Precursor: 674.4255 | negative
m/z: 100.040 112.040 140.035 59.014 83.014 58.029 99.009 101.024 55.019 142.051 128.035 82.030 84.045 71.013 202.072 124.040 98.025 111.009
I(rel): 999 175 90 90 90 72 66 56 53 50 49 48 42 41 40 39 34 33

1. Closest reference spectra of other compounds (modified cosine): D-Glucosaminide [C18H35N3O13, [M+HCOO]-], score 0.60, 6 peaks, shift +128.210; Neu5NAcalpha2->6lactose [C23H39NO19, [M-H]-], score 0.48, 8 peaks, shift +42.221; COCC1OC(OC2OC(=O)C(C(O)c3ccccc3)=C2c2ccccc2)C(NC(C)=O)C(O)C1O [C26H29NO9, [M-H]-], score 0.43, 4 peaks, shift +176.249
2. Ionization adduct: [M-H]-
3. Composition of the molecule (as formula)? C38H61NO9
4. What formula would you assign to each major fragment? 140.035 C6H6NO3-; 112.040 C5H6NO2-; 100.040 C4H6NO2-
5. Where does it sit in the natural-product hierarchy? Terpenoids / Triterpenoids
6. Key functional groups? carboxylic acid, amide, alcohol, glycoside
7. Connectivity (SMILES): CC(=O)NC1C(OC2CCC3(C)C(CCC4(C)C3CC=C3C5CC(C)(C)CCC5(C(=O)O)C(O)CC34C)C2(C)C)OC(CO)C(O)C1O
8. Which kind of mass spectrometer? Orbitrap ID-X
9. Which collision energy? NCE 60%
